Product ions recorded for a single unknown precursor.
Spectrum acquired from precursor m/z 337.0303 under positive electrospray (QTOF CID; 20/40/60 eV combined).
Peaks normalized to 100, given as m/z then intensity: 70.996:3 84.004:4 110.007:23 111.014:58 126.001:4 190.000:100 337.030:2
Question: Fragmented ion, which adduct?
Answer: [M+H]+
Question: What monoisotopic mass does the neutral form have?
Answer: 336.0214
Question: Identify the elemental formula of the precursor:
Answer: C12H12F3N2O2S2+
Question: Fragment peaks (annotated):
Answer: 190.000 C6H8NO2S2+
Question: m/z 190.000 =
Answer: C6H8NO2S2+
Question: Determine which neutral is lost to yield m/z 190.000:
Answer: C6H4F3N
Question: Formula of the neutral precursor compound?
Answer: C12H11F3N2O2S2
Question: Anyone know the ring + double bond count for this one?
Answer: 7
Question: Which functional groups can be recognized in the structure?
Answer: sulfone; aniline nitrogen; benzene ring; thiazole; aryl fluoride
Question: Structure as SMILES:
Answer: CS(=O)(=O)Cc1nc(CNc2c(F)cc(F)cc2F)cs1
